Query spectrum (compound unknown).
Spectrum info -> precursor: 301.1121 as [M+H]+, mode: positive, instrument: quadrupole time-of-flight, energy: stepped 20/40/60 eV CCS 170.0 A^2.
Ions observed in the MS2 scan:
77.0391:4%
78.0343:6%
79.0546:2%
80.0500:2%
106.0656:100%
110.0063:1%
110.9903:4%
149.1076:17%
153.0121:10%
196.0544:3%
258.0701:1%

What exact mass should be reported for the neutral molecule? 300.1045. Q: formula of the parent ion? C15H17N4OS+. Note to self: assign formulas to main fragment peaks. 153.0121 C6H5N2OS+, 149.1076 C9H13N2+, 106.0656 C7H8N+. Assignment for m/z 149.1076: C9H13N2+. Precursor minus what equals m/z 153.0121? C9H12N2. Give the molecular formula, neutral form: C15H16N4OS. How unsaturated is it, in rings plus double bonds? 10. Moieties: tertiary amine; pyridine; thiophene. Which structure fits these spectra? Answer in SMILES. CC(c1cccnc1)N(C)Cc1nnc(-c2cccs2)o1.
